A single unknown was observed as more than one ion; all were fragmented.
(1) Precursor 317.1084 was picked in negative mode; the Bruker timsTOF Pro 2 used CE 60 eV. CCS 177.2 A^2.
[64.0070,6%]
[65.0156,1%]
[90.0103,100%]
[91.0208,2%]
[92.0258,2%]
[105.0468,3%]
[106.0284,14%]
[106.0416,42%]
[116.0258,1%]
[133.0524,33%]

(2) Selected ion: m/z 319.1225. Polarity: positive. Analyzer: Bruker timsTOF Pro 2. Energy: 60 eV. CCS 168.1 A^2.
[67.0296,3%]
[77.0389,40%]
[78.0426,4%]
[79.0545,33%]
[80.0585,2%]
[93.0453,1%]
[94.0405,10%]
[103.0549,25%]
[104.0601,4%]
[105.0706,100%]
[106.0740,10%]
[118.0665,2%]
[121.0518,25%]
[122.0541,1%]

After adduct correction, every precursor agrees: 318.1157 from 317.1084 as [M-H]-; 318.1152 from 319.1225 as [M+H]+.
Formula	C15H18N4O2S
Fragments	from the [M-H]- precursor, 133.0524 C6H5N4-, 105.0468 C6H5N2-, 90.0103 C4N3-
Name	N-[4-cyano-1-(propan-2-yl)-1H-pyrazol-3-yl]-1-(2-methylphenyl)methanesulfonamide
Smiles	Cc1ccccc1CS(=O)(=O)Nc1nn(C(C)C)cc1C#N
